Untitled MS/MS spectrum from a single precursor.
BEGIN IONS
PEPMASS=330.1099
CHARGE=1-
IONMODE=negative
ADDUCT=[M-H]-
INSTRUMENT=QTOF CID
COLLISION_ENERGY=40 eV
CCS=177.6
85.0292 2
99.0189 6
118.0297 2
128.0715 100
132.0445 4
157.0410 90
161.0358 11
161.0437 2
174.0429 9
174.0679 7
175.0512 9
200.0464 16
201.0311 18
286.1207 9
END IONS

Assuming [M-H]-, subtracting the adduct gives 330.1099 + 1.0073 = 331.1172 Da for the neutral.
59 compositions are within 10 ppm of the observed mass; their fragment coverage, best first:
C16H17N3O5 +1.1 ppm, 100%
C14H14FN7O2 -6.4 ppm, 100%
C14H22NO6P -3.9 ppm, 98%
C15H22ClNO5 -4.5 ppm, 98%
Result: C16H17N3O5 (+1.1 ppm, RDBE 10). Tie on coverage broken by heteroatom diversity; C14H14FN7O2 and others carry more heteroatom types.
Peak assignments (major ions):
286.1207 C15H16N3O3-, loss of carbon dioxide (CO2)
201.0311 C10H5N2O3-, loss of C6H11NO2
200.0464 C10H6N3O2-, loss of C6H10O3
175.0512 C9H7N2O2-, loss of C7H9NO3
161.0358 C8H5N2O2-, loss of C8H11NO3
157.0410 C9H5N2O-, loss of C7H11NO4
128.0715 C6H10NO2-, loss of C10H6N2O3
The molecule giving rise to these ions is c1(=O)c2ccccc2[nH]c(=O)n1CC(=O)N1CCC(C)(C(=O)O)C1 (C16H17N3O5).
